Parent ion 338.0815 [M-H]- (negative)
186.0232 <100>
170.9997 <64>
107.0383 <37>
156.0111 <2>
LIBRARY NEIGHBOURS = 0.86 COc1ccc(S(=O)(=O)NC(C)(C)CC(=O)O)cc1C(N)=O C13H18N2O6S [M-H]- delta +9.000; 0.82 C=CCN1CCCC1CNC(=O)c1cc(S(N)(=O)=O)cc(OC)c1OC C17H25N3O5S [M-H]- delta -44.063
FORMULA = C14H17N3O5S
NAME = 5-{[(3-ethyl-1H-pyrazol-5-yl)methyl]sulfamoyl}-2-methoxybenzoic acid
SMILES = CCc1cc(CNS(=O)(=O)c2ccc(OC)c(C(=O)O)c2)[nH]n1
INSTRUMENT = Bruker timsTOF Pro 2
COLLISION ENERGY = 40 eV
CCS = 167.2
